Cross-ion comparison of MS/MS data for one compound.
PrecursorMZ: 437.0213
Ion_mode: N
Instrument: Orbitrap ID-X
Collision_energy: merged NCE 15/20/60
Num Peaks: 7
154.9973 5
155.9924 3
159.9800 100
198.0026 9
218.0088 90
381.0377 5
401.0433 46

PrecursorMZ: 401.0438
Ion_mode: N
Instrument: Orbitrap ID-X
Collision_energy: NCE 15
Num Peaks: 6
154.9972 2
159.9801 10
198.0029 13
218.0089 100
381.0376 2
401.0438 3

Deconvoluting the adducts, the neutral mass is 402.0519 from 437.0213 as [M+Cl]-; 402.0511 from 401.0438 as [M-H]-.
formula	C16H16F2N2O4S2
fragments	from the [M-H]- precursor, 218.0089 C8H6F2NO2S-; 198.0029 C8H5FNO2S-; 159.9801 C6H2F2OS-
name	PEPA
smiles	NC(=O)COc1c(F)cc(SCCNS(=O)(=O)c2ccccc2)cc1F
